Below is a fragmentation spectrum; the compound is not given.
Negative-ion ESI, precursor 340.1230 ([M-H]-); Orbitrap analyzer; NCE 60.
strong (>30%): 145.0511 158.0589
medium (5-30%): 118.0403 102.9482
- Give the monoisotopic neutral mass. 341.1310
- Which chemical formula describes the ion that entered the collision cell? C17H18N5OS-
- Give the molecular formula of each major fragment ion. 158.0589 C8H6N4-, 145.0511 C7H5N4-
- Fragment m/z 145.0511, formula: C7H5N4-
- Anyone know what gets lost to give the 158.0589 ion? C9H12NOS
- Deduce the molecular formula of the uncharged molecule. C17H19N5OS
- Unsaturation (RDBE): 11
- Notes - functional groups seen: tertiary amine; aniline nitrogen; pyridine; morpholine; thiophene; pyrimidine
- Top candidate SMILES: c1cnc2ncnc(NCC(c3ccsc3)N3CCOCC3)c2c1
